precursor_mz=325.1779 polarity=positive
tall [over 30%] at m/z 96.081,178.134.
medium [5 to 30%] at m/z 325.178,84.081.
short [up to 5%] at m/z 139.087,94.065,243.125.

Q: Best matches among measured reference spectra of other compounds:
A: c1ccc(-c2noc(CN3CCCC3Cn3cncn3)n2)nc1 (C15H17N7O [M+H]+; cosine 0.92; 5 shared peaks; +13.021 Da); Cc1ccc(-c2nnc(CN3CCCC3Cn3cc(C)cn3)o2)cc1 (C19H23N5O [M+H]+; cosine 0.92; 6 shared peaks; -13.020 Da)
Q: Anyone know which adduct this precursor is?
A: [M+H]+
Q: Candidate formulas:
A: C17H20N6O (+2.4 ppm), C19H26F2S (-5.3 ppm), C12H26FN4O3P (-6.3 ppm), C12H20F4N6 (+6.4 ppm), C14H24N6OS (-8.0 ppm); 35 CHNOPSFCl formulas within 10 ppm
Q: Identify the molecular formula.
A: C17H20N6O
Q: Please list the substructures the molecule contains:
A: tertiary amine; pyridine; pyrrolidine; pyrazole
Q: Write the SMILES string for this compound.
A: Cc1cnn(CC2CCCN2Cc2nc(-c3ccccn3)no2)c1
Q: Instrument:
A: Bruker timsTOF Pro 2
Q: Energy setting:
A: stepped 20/40/60 eV
Q: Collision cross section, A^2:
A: 172.8
